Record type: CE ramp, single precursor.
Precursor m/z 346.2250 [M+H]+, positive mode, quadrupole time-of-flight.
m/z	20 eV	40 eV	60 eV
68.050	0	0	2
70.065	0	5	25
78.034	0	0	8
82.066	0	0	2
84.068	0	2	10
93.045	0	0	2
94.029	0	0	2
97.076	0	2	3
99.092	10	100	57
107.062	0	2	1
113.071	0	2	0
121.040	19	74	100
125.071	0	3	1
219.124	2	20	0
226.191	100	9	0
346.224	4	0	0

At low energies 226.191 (C12H24N3O+) dominates the spectrum; 121.040 (C6H5N2O+) does so at high energies.
FRAGMENTS	226.191 C12H24N3O+; 219.124 C11H15N4O+; 121.040 C6H5N2O+; 99.092 C5H11N2+; 84.068 C4H8N2+; 70.065 C4H8N+
FORMULA	C18H27N5O2
SMILES	CC1CCCCN1C(=O)CN1CCN(C(=O)Nc2cccnc2)CC1
NAME	4-[2-(2-methylpiperidin-1-yl)-2-oxoethyl]-N-(pyridin-3-yl)piperazine-1-carboxamide
